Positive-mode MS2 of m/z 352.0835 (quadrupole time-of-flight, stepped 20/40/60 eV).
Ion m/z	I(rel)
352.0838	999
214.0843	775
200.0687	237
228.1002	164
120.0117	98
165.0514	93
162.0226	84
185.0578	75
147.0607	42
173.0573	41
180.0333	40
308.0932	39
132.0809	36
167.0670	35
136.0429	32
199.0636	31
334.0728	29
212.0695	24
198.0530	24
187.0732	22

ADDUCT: [M+H]+
PRECURSOR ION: C14H17F3NO4S+
FORMULA: C14H16F3NO4S
RDBE: 6
GROUPS: carboxylic acid, tertiary amine, benzene ring, trifluoromethyl
SMILES: O=C(O)CS(=O)(=O)CCN1CCc2ccc(C(F)(F)F)cc2C1
